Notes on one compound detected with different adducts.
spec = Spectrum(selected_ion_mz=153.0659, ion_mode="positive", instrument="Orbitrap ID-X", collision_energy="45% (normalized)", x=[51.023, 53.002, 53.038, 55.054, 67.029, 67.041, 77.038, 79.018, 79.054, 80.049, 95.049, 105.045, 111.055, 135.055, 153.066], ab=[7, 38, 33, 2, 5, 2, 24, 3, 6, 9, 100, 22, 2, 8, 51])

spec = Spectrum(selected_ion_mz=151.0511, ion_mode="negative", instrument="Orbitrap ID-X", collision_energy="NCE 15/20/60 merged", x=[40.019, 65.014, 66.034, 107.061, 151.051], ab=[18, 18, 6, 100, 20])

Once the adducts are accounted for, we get 152.0586 from 153.0659 as [M+H]+, 152.0584 from 151.0511 as [M-H]-.
Question: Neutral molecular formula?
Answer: C7H8N2O2
Question: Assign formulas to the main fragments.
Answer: from the [M+H]+ precursor, 135.055 C7H7N2O+; 105.045 C6H5N2+; 67.029 C3H3N2+
Question: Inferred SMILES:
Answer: C1(c2cc(C(=O)O)n[nH]2)CC1
